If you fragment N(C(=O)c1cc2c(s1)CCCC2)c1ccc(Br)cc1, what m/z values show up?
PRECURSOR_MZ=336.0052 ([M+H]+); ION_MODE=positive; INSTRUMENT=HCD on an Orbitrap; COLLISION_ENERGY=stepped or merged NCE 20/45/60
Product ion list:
97.0106 11 C5H5S+
137.0424 3 C8H9S+
139.0575 12 C8H11S+
165.0371 100 C9H9OS+
169.9604 8 C6H5BrN+
336.0048 59 C15H15BrNOS+
